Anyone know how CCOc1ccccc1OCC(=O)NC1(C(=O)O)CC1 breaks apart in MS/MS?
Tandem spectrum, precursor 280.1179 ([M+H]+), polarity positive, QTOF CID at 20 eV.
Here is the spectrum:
• {97.0526, 5} (C5H7NO+)
• {109.0295, 9} (C6H5O2+)
• {114.0559, 7} (C5H8NO2+)
• {121.0654, 9} (C8H9O+)
• {123.0447, 13} (C7H7O2+)
• {137.0602, 7} (C8H9O2+)
• {138.0684, 6} (C8H10O2+)
• {151.0760, 64} (C9H11O2+)
• {216.1025, 11} (C13H14NO2+)
• {234.1135, 100} (C13H16NO3+)
• {262.1086, 37} (C14H16NO4+)
• {280.1194, 4} (C14H18NO5+)
